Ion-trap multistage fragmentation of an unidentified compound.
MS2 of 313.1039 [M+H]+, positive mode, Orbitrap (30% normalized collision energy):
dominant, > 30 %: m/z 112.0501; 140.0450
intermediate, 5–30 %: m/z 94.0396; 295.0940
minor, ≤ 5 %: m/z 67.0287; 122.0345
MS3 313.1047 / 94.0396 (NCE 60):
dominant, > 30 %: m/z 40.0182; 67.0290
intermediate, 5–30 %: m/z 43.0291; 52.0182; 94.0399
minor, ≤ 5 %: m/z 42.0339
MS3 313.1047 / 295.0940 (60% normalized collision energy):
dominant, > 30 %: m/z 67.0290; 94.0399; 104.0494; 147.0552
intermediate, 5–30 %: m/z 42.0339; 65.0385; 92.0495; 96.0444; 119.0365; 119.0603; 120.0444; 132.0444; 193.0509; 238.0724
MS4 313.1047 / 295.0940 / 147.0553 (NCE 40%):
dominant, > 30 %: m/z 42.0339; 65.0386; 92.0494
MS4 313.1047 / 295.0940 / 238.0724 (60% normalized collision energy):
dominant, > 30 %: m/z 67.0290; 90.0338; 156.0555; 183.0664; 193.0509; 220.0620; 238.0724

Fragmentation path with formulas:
C14H13N6O3+, minus C10H9N3O3 gives C4H4N3+
C14H13N6O3+, minus H2O gives C14H11N6O2+, minus C6H4N4O gives C8H7N2O+
C14H13N6O3+, minus H2O gives C14H11N6O2+, minus C2H3NO gives C12H8N5O+
Q: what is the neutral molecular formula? C14H12N6O3
Assigned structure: Nc1nccnc1C(=O)Nc1cccc(N2C(=O)CNC2=O)c1
